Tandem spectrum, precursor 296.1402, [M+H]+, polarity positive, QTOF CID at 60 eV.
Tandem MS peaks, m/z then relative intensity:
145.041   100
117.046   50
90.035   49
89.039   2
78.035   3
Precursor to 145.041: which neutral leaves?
C9H13NO
What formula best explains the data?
C17H17N3O2
Detected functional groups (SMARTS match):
amide, methoxy, benzene ring, pyridine, pyrazole
Give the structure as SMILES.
COCCc1ccccc1NC(=O)c1cnn2ccccc12
Name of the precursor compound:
N-[2-(2-methoxyethyl)phenyl]pyrazolo[1,5-a]pyridine-3-carboxamide
